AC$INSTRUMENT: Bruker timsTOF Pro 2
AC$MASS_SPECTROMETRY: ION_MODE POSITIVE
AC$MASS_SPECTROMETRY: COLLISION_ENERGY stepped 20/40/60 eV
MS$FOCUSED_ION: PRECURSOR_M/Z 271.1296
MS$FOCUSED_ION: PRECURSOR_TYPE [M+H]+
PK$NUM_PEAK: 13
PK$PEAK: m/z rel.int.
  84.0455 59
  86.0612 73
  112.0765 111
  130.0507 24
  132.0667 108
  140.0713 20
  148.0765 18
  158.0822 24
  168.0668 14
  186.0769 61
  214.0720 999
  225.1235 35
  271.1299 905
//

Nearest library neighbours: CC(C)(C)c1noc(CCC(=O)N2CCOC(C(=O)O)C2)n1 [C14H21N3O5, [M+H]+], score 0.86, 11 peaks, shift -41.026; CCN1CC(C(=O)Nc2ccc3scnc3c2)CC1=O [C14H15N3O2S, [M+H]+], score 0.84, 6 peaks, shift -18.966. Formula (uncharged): C12H18N2O5. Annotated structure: O1CCN(C(=O)C2CC(=O)N(CC)C2)CC1C(=O)O.
